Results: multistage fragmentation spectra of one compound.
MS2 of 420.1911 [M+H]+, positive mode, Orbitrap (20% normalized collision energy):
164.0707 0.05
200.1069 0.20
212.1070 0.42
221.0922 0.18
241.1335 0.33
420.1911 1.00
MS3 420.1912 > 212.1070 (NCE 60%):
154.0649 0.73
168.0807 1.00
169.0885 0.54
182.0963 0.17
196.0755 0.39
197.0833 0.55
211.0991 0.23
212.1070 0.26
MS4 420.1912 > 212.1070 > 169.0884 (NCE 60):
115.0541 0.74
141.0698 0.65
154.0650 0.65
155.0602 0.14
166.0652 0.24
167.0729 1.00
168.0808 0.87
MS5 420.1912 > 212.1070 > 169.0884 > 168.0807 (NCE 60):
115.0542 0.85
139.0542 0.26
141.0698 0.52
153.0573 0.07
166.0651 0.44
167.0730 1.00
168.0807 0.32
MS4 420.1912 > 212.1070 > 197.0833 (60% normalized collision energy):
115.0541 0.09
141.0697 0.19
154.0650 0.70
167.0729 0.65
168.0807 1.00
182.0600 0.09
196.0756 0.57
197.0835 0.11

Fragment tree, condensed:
C24H26N3O4+ -(C10H12N2O3)-> C14H14NO+ -(C2H3O)-> C12H11N+ -(H)-> C12H10N+
C24H26N3O4+ -(C10H12N2O3)-> C14H14NO+ -(CH3)-> C13H11NO+
1. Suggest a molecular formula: C24H25N3O4
2. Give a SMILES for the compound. Cc1cc(C)c2[nH]c3c(c(=O)c2c1)CN(CC(=O)Nc1ccc2c(c1)OCCO2)CC3
